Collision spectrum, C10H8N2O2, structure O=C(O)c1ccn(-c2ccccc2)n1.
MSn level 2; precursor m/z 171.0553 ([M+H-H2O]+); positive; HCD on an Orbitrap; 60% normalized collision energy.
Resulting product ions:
```
pk 51.0230 24
pk 63.0229 8
pk 72.0445 8
pk 89.0387 100
pk 95.0493 32
pk 115.0420 16
pk 116.0498 41
pk 142.0530 44 C9H6N2+
```
